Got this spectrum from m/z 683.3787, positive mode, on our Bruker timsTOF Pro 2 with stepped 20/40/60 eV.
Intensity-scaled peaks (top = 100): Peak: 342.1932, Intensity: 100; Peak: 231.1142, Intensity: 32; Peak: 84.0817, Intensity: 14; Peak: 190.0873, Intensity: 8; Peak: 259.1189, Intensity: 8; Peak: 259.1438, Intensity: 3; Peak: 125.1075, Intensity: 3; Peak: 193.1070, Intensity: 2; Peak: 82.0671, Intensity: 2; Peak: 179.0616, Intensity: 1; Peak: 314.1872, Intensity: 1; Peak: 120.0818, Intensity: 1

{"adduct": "[2M+H]+", "formula": "C18H23N5O2", "smiles": "Cc1ccc2c(c1)OCCN2C(=O)c1nnn(C2CCNCC2)c1C"}
